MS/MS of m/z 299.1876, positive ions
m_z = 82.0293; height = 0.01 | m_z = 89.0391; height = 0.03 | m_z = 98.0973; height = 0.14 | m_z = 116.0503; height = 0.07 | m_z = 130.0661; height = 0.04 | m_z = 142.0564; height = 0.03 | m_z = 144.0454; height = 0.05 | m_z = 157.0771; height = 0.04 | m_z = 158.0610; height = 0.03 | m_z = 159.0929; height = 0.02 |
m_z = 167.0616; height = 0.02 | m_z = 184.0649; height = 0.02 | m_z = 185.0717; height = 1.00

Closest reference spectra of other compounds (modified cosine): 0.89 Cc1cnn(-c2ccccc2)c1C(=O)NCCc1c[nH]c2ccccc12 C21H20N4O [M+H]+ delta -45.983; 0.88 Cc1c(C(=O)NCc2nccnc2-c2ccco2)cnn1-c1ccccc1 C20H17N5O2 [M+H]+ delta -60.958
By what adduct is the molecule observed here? [M+H]+
Q: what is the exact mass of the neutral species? 298.1794
Write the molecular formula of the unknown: C17H22N4O
Proposed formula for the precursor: C17H23N4O+
Write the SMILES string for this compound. Cc1cc(C(=O)NCC2CCNCC2)nn1-c1ccccc1
Instrument: Bruker timsTOF Pro 2
Energy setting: 40 eV
CCS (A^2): 175.5
